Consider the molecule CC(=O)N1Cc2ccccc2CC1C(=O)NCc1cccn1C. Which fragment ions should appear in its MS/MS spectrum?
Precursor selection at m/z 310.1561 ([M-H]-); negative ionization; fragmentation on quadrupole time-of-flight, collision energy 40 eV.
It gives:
# mz,Rel. Int.,assignment
115.054,1.000,C9H7-
130.065,0.807,C9H8N-
132.081,0.755,C9H10N-
143.049,0.404,C10H7O-
156.080,0.362,C11H10N-
160.075,0.283,C10H10NO-
241.133,0.350,C15H17N2O-
268.147,0.570,C16H18N3O-
CCS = 174.6
